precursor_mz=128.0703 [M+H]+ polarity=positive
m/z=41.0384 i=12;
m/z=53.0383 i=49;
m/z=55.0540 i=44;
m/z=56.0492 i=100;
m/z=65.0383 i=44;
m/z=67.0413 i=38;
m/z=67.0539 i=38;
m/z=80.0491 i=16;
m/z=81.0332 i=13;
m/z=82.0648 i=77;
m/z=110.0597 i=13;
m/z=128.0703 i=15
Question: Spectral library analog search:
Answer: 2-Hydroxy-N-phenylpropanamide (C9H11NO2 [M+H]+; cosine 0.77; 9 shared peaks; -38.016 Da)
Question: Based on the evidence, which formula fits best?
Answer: C6H9NO2
Question: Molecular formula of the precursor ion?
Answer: C6H10NO2+
Question: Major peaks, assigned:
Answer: 82.0648 C5H8N+; 65.0383 C5H5+; 56.0492 C3H6N+; 55.0540 C4H7+; 53.0383 C4H5+
Question: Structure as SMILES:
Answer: O=C(O)C12CC(CN1)C2
Question: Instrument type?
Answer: Orbitrap ID-X
Question: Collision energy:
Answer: NCE 45
